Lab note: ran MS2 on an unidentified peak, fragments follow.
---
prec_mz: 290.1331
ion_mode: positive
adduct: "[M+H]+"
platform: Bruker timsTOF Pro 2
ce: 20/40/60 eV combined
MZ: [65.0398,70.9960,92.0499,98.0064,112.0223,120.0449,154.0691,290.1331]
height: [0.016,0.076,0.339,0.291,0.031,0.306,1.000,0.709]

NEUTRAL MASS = 289.1249
FORMULA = C15H19N3OS
RDBE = 8
GROUPS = amide, pyridine, thiazole
NAME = N-[(2-tert-butyl-1,3-thiazol-4-yl)methyl]-6-methylpyridine-3-carboxamide
SMILES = Cc1ccc(C(=O)NCc2csc(C(C)(C)C)n2)cn1
